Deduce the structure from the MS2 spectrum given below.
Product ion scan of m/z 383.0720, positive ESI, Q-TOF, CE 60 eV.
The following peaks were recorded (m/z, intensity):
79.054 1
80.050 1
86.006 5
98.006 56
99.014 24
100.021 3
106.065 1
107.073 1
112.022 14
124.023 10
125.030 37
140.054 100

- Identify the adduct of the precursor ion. [M+H]+
- State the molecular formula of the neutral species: C16H18N2O5S2
- Calculate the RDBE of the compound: 9
- Common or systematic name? 5-{[2-(1,3-thiazol-2-yl)butan-2-yl]sulfamoyl}-2,3-dihydro-1-benzofuran-2-carboxylic acid
- Report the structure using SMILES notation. CCC(C)(NS(=O)(=O)c1ccc2c(c1)CC(C(=O)O)O2)c1nccs1
